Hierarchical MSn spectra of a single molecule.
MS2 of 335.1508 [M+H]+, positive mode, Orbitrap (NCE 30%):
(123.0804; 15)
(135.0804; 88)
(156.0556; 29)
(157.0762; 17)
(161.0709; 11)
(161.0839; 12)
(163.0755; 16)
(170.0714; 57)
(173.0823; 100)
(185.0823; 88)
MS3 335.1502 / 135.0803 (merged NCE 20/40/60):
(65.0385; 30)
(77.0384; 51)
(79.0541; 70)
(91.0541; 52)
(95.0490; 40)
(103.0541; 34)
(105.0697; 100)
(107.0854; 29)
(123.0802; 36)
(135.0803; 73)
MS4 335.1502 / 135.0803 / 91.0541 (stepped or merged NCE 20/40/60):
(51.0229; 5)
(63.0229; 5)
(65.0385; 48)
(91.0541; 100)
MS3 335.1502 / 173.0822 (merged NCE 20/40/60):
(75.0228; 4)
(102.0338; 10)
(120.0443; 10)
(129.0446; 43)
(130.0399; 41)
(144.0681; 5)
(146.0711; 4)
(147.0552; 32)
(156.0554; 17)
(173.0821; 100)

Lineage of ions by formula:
C19H19N4O2+, minus C10H8N4O gives C9H11O+, minus C2H4O gives C7H7+
C19H19N4O2+, minus C10H10O2 gives C9H9N4+
Q: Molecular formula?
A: C19H18N4O2
Q: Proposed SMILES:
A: Cc1cc(C)cc(OCC(=O)NN=Cc2cnc3ccccc3n2)c1
